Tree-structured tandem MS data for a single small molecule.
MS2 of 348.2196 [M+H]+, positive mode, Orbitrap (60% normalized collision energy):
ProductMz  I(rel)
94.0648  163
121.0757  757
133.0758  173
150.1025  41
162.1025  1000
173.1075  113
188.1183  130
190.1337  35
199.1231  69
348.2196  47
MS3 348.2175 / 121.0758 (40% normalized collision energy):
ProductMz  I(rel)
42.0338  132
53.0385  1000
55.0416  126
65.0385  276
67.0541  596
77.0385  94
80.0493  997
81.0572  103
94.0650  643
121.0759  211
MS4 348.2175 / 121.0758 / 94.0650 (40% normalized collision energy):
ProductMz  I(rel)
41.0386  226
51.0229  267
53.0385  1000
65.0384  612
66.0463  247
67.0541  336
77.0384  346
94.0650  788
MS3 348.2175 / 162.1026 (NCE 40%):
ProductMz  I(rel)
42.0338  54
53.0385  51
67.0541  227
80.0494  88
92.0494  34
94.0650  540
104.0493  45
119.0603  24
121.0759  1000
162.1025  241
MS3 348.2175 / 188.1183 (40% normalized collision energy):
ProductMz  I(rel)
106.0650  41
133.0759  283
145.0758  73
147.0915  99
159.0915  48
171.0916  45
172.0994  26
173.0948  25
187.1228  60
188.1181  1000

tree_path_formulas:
C21H26N5+, minus C14H17N3 gives C7H9N2+, minus CHN gives C6H8N+
C21H26N5+, minus C12H14N2 gives C9H12N3+
C21H26N5+, minus C10H12N2 gives C11H14N3+
Provide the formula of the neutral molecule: C21H25N5. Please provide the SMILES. Cc1nc2c(c(N3CC(n4c(C(C)C)nc5ccccc54)C3)n1)CCC2.
